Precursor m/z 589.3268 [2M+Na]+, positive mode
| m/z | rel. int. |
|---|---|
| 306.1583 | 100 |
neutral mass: 283.1685
formula: C17H21N3O
precursor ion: C34H42N6NaO2+
instrument: Bruker timsTOF Pro 2
collision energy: 20 eV
ccs: 266.6
